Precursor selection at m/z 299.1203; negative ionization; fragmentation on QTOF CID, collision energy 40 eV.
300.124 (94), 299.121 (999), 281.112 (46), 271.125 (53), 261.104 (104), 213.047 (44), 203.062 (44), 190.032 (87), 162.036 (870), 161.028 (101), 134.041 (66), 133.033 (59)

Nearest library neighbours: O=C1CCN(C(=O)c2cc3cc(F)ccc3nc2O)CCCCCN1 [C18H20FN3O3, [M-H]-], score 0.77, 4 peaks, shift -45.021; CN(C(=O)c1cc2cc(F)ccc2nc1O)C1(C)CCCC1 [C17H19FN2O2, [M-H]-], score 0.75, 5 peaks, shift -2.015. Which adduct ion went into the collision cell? [M-H]-. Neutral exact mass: 300.1274. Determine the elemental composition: C17H17FN2O2. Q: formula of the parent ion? C17H16FN2O2-. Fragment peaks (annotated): 261.104 C14H14FN2O2-; 162.036 C9H5FNO-; 161.028 C9H4FNO-. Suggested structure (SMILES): O=C(c1cc2cc(F)ccc2nc1O)N1CC2CCCC2C1.
